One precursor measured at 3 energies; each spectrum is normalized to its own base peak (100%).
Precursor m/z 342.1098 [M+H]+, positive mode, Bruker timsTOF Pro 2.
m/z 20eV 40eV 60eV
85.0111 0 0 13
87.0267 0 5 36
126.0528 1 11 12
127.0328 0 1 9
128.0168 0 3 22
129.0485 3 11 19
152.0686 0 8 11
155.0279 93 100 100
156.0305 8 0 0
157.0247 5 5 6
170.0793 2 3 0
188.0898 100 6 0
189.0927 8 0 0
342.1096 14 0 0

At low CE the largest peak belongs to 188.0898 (C6H13F3NO2+); by high CE, 155.0279 (C6H7N2OS+) is largest.
Q: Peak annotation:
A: 188.0898 C6H13F3NO2+; 155.0279 C6H7N2OS+; 152.0686 C6H9F3N+; 129.0485 C5H9N2S+; 126.0528 C4H7F3N+
Q: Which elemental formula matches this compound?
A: C12H18F3N3O3S
Q: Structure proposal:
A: Cc1nc(NC(=O)N(CCC(F)(F)F)CC(O)CO)sc1C
